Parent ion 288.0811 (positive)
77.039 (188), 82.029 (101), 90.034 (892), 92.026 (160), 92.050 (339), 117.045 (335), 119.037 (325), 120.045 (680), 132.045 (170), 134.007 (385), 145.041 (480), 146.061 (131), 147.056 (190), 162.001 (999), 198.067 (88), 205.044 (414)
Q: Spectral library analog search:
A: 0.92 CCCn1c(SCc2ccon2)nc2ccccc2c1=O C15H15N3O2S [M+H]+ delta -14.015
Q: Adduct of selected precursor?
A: [M+H]+
Q: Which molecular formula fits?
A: C14H13N3O2S
Q: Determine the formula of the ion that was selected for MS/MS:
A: C14H14N3O2S+
Q: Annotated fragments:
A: 205.044 C10H9N2OS+, 162.001 C8H4NOS+, 147.056 C8H7N2O+, 145.041 C8H5N2O+, 117.045 C7H5N2+, 82.029 C4H4NO+, 77.039 C6H5+
Q: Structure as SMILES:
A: CCn1c(SCc2ccon2)nc2ccccc2c1=O
Q: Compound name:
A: 3-ethyl-2-{[(1,2-oxazol-3-yl)methyl]sulfanyl}-3,4-dihydroquinazolin-4-one
Q: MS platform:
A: Bruker timsTOF Pro 2
Q: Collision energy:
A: 60 eV
Q: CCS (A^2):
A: 158.6
